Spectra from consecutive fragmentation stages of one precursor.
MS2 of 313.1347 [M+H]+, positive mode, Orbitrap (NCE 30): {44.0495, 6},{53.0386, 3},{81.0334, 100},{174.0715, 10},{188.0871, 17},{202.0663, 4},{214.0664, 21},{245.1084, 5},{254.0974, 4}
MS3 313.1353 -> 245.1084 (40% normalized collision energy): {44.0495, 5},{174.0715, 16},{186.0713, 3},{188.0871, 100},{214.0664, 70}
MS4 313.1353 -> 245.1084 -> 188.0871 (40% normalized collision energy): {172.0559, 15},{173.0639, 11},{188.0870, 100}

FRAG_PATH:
C18H18FN2O2+ -(C4H4O)-> C14H14FN2O+ -(C2H3NO)-> C12H11FN+
1. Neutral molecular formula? C18H17FN2O2
2. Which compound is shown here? 2-[1-(4-FLUOROPHENYL)-1H-PYRROL-2-YL]-N-[(FURAN-2-YL)METHYL]-N-METHYLACETAMIDE
3. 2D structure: CN(Cc1ccco1)C(=O)Cc1cccn1-c1ccc(F)cc1
